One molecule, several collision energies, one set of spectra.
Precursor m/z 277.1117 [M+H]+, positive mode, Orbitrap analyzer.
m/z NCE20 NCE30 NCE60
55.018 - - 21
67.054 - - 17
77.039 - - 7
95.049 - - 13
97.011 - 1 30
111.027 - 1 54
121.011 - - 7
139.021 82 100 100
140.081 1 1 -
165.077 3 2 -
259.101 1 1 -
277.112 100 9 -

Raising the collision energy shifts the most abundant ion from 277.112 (C13H17N4OS+) to 139.021 (C7H7OS+).
fragments	139.021 C7H7OS+, 111.027 C6H7S+, 97.011 C5H5S+
formula	C13H16N4OS
smiles	CCc1ccsc1C(=O)Nc1nnc(C)n1C1CC1
